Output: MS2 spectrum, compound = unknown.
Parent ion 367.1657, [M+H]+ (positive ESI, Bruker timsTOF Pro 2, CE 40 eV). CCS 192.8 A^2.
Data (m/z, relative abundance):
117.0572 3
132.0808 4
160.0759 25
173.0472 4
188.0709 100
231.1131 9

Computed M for [M+H]+: 367.1657 - 1.0073 = 366.1584
Candidates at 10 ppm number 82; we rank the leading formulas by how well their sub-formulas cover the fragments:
C14H22N8O2S -0.6 ppm, 100%
C21H22N2O4 +1.3 ppm, 100%
C18H23FN2O5 -1.8 ppm, 100%
C16H23ClN6O2 +3.6 ppm, 100%
C15H23N6O3P +4.1 ppm, 100%
Fragment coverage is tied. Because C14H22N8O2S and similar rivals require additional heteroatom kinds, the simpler C21H22N2O4 is chosen (+1.3 ppm; RDBE 12).
Given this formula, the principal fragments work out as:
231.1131 C13H15N2O2+, loss of C8H8O2
188.0709 C11H10NO2+, loss of C10H13NO2
173.0472 C10H7NO2+, loss of C11H16NO2
160.0759 C10H10NO+, loss of C11H13NO3
132.0808 C9H10N+, loss of C12H13NO4
Likely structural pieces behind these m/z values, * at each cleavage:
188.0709 *C(=O)c1ccc2c(c1)NC(=O)C2(C)C
160.0759 *c1ccc2c(c1)NC(=O)C2(C)C
Identified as 6-(8-methoxy-2,3,4,5-tetrahydro-1,4-benzoxazepine-4-carbonyl)-3,3-dimethyl-2,3-dihydro-1H-indol-2-one (C21H22N2O4); SMILES: COc1ccc2c(c1)OCCN(C(=O)c1ccc3c(c1)NC(=O)C3(C)C)C2
